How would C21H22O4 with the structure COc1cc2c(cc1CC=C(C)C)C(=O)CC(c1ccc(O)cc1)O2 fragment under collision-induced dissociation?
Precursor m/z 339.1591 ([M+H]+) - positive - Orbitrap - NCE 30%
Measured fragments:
69.070	69
107.049	6
147.044	83
151.039	11
177.055	7
219.102	65
253.086	5
269.081	6
270.089	11
271.097	80
283.097	26
339.159	100
